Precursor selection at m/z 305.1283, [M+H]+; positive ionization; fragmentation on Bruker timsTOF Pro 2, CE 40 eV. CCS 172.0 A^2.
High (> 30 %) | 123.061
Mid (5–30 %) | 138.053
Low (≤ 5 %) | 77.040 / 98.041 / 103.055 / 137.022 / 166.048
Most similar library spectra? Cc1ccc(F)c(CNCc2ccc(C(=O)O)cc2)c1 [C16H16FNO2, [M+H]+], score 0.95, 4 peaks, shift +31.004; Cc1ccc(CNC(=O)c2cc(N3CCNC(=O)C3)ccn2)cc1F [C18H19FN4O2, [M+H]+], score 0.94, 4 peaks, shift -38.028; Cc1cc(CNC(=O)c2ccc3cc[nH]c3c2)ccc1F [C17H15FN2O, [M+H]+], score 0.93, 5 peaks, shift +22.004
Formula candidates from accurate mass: C10H18FN6O2P (-0.9 ppm), C11H18ClFN6O (-1.5 ppm), C10H22ClFN2O5 (+2.9 ppm), C14H16F4N2O (+3.8 ppm), C17H15F3N2 (+7.5 ppm); 44 CHNOPSFCl formulas within 10 ppm
Predicted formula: C14H16F4N2O
Any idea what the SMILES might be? Cc1cc(CNC(=O)C2CNCC2C(F)(F)F)ccc1F
